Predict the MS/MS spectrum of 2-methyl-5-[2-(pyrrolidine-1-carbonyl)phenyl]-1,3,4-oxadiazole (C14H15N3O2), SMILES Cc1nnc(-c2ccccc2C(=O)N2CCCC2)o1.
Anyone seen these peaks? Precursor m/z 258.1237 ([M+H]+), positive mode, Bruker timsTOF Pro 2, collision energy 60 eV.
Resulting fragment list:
{"moz": [90.0351, 105.0346, 102.0347, 77.0400, 130.0317, 146.0243, 160.0398, 133.0294], "h": [100, 26, 14, 13, 12, 4, 2, 2], "label": ["C6H4N+", "C7H5O+", "C7H4N+", "C6H5+", "C8H4NO+", "", "", ""]}
Collision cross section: 156.0
